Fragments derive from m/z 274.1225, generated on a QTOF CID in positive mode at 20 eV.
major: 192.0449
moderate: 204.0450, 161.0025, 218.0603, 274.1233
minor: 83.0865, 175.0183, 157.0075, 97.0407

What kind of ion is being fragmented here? [M+H]+
What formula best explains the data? C11H19N3O3S
What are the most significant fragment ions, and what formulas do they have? 218.0603 C7H12N3O3S+, 204.0450 C6H10N3O3S+, 192.0449 C5H10N3O3S+, 161.0025 C4H5N2O3S+, 83.0865 C6H11+
Top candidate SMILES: Cc1onc(N)c1S(=O)(=O)N(C)C(C)C1(C)CC1
